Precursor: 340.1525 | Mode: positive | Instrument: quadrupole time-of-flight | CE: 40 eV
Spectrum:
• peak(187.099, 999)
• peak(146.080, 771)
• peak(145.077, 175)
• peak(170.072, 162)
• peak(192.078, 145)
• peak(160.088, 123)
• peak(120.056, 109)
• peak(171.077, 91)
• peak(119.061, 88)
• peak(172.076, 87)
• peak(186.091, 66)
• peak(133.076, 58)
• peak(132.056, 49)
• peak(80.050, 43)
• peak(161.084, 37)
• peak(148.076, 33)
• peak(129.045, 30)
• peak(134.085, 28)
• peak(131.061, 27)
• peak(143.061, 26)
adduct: [M+H]+
precursor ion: C16H18N7O2+
fragments: 192.078 C9H10N3O2+; 187.099 C10H11N4+; 170.072 C10H8N3+; 160.088 C9H10N3+; 145.077 C9H9N2+
formula: C16H17N7O2
smiles: Cc1cc2c(N3CC(Nc4ncc([N+](=O)[O-])cc4C)C3)nccn2n1
